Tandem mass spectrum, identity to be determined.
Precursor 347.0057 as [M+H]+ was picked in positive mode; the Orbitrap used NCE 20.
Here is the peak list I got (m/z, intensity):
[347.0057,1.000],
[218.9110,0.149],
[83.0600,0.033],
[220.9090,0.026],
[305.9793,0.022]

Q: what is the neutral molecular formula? C12H15BrN2O3S. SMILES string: CCOc1ccc(Br)cc1S(=O)(=O)N1CCN=C1C.
